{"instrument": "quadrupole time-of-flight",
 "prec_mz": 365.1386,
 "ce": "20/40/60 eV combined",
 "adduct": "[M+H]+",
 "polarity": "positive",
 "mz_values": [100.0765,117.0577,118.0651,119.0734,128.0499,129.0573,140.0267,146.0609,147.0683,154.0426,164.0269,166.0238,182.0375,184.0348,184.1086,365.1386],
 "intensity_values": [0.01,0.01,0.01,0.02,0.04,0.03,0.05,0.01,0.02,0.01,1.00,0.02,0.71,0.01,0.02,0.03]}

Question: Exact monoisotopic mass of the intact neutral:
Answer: 364.1302
Question: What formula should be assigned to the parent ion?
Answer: C17H22ClN4O3+
Question: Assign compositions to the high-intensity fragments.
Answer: 182.0375 C9H9ClNO+; 164.0269 C9H7ClN+; 140.0267 C7H7ClN+
Question: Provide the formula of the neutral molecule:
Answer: C17H21ClN4O3
Question: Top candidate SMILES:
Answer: CCNc1ccc(Cl)cc1C(=O)N1CC(OC)CC1c1nc(C)no1
